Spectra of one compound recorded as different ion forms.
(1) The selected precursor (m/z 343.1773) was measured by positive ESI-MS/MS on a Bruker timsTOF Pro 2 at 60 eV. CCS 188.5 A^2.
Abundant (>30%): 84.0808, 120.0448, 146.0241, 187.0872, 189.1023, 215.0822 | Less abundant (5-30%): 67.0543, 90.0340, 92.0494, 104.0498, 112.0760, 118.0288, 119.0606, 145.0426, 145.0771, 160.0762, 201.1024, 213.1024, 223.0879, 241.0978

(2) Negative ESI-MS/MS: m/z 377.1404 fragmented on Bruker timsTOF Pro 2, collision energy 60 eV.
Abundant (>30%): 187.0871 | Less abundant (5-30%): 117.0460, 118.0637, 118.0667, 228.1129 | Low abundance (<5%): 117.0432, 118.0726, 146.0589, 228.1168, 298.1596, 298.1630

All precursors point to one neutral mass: 342.1700 from 343.1773 as [M+H]+; 342.1710 from 377.1404 as [M+Cl]-.
Proposed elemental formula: C18H22N4O3. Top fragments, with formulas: from the [M+Cl]- precursor, 298.1596 C17H20N3O2-, 187.0871 C11H11N2O-, 118.0667 C8H8N-, 117.0460 C7H5N2-. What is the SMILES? Cc1nc(-c2ccc(NC(=O)C3CCCN(C(N)=O)C3)cc2)oc1C. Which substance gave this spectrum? N3-[4-(4,5-dimethyl-1,3-oxazol-2-yl)phenyl]piperidine-1,3-dicarboxamide.
